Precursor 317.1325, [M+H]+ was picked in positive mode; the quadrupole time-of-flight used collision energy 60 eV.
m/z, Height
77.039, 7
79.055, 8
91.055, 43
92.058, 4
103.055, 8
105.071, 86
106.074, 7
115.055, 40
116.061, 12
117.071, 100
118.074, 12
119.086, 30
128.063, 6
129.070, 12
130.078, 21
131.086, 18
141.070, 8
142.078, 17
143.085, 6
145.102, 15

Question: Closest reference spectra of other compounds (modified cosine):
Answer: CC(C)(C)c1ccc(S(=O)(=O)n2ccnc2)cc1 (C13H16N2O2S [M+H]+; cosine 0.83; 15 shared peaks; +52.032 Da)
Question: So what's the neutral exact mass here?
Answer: 316.1245
Question: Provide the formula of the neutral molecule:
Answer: C17H20N2O2S
Question: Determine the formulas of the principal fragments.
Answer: 117.071 C9H9+; 105.071 C8H9+; 91.055 C7H7+
Question: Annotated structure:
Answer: Cc1ccc(C2(C(=O)NCc3nccs3)CCOCC2)cc1
